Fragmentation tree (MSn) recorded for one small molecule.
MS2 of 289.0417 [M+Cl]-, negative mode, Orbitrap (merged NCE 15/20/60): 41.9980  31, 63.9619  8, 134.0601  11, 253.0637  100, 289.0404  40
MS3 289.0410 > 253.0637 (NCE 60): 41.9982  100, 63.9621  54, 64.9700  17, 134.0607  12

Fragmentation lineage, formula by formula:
C11H14ClN2O3S- -(ClH)-> C11H13N2O3S-
Formula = C11H14N2O3S
Smiles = Cc1ccc(S(=O)(=O)NC2CC2)cc1C(N)=O
